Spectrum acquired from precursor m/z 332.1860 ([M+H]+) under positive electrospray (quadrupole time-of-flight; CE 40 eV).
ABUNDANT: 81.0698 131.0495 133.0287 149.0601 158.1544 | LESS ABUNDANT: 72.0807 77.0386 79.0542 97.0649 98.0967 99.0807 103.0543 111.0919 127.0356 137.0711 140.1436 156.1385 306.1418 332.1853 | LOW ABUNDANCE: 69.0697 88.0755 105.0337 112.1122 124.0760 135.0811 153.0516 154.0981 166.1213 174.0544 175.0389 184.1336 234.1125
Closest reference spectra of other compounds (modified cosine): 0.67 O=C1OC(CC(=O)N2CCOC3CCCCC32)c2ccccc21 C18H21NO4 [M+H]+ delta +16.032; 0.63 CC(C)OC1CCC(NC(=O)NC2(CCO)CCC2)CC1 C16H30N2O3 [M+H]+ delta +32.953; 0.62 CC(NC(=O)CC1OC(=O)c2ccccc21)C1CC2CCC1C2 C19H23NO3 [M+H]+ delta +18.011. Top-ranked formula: C19H25NO4. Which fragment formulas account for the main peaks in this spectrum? 133.0287 C8H5O2+; 131.0495 C9H7O+; 81.0698 C6H9+. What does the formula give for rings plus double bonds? 8. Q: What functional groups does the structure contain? lactone; amide; benzene ring. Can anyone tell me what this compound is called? N-[(oxan-2-yl)methyl]-2-(3-oxo-1,3-dihydro-2-benzofuran-1-yl)-N-propylacetamide. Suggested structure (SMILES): CCCN(CC1CCCCO1)C(=O)CC1OC(=O)c2ccccc21.
